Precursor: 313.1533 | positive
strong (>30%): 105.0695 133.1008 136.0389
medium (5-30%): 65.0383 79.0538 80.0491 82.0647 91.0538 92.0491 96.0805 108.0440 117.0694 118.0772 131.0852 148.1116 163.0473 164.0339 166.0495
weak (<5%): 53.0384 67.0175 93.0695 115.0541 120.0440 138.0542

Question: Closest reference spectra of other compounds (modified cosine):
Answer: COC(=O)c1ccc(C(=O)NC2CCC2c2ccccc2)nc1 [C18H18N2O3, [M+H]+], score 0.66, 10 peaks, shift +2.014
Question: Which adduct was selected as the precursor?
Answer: [M+H]+
Question: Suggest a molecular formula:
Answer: C18H20N2O3
Question: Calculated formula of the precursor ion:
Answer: C18H21N2O3+
Question: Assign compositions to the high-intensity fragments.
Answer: 166.0495 C8H8NO3+, 164.0339 C8H6NO3+, 136.0389 C7H6NO2+, 133.1008 C10H13+, 108.0440 C6H6NO+, 105.0695 C8H9+, 91.0538 C7H7+, 80.0491 C5H6N+
Question: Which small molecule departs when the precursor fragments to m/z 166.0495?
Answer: C10H13N
Question: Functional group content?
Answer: carboxylic acid; amide; benzene ring; pyridine
Question: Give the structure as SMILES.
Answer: Cc1ncc(C(=O)O)cc1C(=O)NCc1ccc(C(C)C)cc1
Question: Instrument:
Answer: Orbitrap ID-X
Question: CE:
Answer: NCE 60
